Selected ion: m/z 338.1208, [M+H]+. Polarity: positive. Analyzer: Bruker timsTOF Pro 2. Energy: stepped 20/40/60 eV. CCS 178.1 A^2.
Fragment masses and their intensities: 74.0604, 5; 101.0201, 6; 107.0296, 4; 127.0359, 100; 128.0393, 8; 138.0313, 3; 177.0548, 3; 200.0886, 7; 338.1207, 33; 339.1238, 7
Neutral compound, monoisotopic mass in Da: 337.1126. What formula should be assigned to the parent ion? C17H18F2NO4+. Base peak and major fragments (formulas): 200.0886 C10H12F2NO+; 177.0548 C10H9O3+; 138.0313 C7H6O3+; 127.0359 C7H5F2+; 107.0296 C7H4F+; 74.0604 C3H8NO+. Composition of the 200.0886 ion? C10H12F2NO+. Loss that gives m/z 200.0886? C7H6O3. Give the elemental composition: C17H17F2NO4. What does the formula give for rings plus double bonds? 9. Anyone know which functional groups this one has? alcohol, secondary amine, benzene ring, aryl fluoride. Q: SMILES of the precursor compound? OC(CNCc1ccc(F)c(F)c1)COc1ccc2c(c1)OCO2.
